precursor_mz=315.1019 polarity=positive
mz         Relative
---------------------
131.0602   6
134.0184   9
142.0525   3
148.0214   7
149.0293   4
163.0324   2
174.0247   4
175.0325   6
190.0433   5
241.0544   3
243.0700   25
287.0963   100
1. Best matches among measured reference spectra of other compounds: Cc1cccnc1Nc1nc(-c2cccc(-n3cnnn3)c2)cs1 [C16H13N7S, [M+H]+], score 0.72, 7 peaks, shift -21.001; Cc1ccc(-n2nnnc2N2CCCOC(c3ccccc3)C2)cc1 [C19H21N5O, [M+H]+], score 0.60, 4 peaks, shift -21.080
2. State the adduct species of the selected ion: [M+H]+
3. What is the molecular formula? C14H14N6OS
4. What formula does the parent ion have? C14H15N6OS+
5. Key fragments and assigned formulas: 175.0325 C9H7N2S+; 174.0247 C9H6N2S+
6. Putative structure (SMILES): n1c(-c2cccc(-n3cnnn3)c2)csc1N1CCOCC1
7. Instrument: Orbitrap ID-X, MSn scans merged into one pseudo-MS2
8. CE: merged NCE 15/20/40/60
